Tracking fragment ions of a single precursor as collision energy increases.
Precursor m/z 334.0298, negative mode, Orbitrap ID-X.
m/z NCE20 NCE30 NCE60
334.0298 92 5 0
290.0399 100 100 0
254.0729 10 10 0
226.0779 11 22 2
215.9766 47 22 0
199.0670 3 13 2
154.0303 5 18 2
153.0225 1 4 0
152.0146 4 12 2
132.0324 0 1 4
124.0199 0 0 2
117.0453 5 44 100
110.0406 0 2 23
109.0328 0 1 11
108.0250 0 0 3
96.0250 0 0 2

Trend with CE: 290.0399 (C13H9FN3O2S-) dominant early, 117.0453 (C7H5N2-) dominant late.
{"adduct": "[M-H]-", "fragments": "290.0399 C13H9FN3O2S-; 117.0453 C7H5N2-; 110.0406 C6H5FN-", "formula": "C14H10FN3O4S", "smiles": "O=C(O)c1cc(F)ccc1NS(=O)(=O)c1c[nH]c2ncccc12"}
